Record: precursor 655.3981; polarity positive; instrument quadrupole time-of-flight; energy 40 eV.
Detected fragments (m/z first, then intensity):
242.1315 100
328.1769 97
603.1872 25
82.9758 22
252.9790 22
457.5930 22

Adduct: [2M+H]+
Formula: C19H25N3O2
Rdbe: 9
Smiles: CC(C)c1cc(NC(=O)C(OC2CCCC2)c2ccccc2)[nH]n1
